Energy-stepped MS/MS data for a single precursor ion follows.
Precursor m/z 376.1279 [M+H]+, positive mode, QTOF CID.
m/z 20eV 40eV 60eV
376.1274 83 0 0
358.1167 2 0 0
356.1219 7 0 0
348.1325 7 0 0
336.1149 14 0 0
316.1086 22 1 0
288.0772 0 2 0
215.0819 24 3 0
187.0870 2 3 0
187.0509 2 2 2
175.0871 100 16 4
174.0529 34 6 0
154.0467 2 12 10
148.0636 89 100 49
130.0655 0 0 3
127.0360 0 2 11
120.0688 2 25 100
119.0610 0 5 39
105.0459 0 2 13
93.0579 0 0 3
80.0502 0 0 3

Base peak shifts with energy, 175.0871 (C10H11N2O+) first, then 120.0688 (C7H8N2+) at the top of the ramp.
1. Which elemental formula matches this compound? C19H16F3N3O2
2. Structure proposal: O=C1Cc2cc(NC3CCN(c4ccccc4C(F)(F)F)C3=O)ccc2N1
